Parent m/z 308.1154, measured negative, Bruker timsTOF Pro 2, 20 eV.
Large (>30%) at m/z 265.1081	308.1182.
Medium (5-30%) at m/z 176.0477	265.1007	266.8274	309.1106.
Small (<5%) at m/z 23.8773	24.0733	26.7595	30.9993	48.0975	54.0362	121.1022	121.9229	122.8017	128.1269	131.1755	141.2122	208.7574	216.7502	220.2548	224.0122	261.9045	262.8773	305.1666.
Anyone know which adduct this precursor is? [M-H]-
Which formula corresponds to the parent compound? C16H15N5O2
Proposed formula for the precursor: C16H14N5O2-
Proposed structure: NC(=O)Nc1cccc(NC(=O)Cn2ncc3ccccc32)c1
